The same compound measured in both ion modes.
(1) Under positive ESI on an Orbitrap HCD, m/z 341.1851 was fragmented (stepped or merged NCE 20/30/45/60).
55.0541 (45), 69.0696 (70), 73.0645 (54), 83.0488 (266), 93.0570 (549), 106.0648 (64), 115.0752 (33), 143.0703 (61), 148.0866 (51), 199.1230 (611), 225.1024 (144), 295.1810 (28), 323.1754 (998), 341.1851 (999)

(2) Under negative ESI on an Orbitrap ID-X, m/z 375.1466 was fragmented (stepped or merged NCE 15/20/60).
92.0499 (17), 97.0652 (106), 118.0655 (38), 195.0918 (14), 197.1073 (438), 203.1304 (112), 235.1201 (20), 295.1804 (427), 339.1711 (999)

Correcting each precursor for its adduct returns 340.1778 from 341.1851 as [M+H]+; 340.1772 from 375.1466 as [M+Cl]-.
Formula	C20H24N2O3
Fragments	from the [M+H]+ precursor, 323.1754 C20H23N2O2+, 225.1024 C14H13N2O+, 199.1230 C13H15N2+, 93.0570 C6H7N+, 83.0488 C5H7O+
Smiles	CC(C)(CC(=O)O)CC(=O)Nc1cccc(CCc2ccncc2)c1
